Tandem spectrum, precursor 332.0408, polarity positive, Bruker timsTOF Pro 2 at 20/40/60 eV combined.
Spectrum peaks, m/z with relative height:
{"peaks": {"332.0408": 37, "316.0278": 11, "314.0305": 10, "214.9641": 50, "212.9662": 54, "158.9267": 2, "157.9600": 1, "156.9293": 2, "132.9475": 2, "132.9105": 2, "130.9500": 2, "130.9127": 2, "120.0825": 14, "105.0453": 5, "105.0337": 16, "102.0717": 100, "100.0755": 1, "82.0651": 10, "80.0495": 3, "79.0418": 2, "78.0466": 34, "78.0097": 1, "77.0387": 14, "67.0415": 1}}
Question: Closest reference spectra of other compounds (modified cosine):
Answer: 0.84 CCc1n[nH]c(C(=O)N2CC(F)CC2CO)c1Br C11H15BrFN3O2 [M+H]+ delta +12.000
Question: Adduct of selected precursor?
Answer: [M+H]+
Question: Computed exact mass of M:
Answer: 331.0332
Question: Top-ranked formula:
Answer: C12H15BrFN3O2
Question: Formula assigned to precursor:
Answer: C12H16BrFN3O2+
Question: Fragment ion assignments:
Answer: 212.9662 C7H6BrN2O+; 120.0825 C5H11FNO+; 102.0717 C5H9FN+
Question: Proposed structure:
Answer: O=C(c1[nH]nc(C2CC2)c1Br)N1CC(F)CC1CO
